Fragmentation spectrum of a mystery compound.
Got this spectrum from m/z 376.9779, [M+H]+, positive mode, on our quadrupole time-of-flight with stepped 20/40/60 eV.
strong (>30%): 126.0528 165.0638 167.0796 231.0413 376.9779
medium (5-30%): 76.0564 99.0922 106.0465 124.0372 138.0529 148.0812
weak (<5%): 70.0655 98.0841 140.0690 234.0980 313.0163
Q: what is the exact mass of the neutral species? 375.9704. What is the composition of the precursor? C10H13BrF3N2O3S+. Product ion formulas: 231.0413 C6H10F3N2O2S+, 167.0796 C6H10F3N2+, 126.0528 C4H7F3N+. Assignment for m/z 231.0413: C6H10F3N2O2S+. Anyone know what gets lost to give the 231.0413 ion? C4H3BrO. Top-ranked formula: C10H12BrF3N2O3S. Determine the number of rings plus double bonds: 4. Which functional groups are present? tertiary amine; sulfonamide; piperazine; furan; trifluoromethyl; aryl bromide. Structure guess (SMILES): O=S(=O)(c1ccc(Br)o1)N1CCN(CC(F)(F)F)CC1.
